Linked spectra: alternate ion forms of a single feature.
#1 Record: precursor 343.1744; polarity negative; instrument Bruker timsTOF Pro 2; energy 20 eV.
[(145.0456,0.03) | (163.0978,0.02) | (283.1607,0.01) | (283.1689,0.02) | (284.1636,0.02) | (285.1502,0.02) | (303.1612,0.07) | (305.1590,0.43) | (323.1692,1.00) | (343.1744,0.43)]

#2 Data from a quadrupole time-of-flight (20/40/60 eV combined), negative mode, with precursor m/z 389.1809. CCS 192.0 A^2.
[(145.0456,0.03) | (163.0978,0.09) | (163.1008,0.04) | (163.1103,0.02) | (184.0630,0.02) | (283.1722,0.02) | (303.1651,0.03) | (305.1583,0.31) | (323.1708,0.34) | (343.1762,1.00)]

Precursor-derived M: 344.1817 from 343.1744 as [M-H]-; 344.1827 from 389.1809 as [M+HCOO]-.
formula: C16H23F3N4O
fragments: from the [M+HCOO]- precursor, 343.1762 C16H22F3N4O-; 305.1583 C16H19F2N4-; 163.0978 C8H11N4-
smiles: OC1(CNc2cc(N3CCCC3)ncn2)CCCC(C(F)(F)F)C1
name: 1-({[6-(pyrrolidin-1-yl)pyrimidin-4-yl]amino}methyl)-3-(trifluoromethyl)cyclohexan-1-ol
